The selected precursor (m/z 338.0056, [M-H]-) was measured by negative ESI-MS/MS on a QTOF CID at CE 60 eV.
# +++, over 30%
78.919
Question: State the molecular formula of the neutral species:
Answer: C12H11BrFN5O
Question: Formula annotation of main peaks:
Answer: 78.919 Br-
Question: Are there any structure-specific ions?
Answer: 78.919 = bromide
Question: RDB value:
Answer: 9
Question: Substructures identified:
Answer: amide; benzene ring; aryl fluoride; aryl bromide
Question: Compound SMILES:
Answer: N1(C(=O)Cn2cnnn2)CCc2cc(Br)cc(F)c2C1
